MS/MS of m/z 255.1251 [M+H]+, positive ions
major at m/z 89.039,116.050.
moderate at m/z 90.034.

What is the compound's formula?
C14H14N4O
Can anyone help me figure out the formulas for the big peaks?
116.050 C8H6N+, 89.039 C7H5+
What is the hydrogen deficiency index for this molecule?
10
Exam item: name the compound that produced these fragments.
4-({[5-(cyclopropylmethyl)-1,3,4-oxadiazol-2-yl]amino}methyl)benzonitrile
Any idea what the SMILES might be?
c1cc(CNc2nnc(CC3CC3)o2)ccc1C#N
Which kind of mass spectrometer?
Bruker timsTOF Pro 2
CE:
60 eV
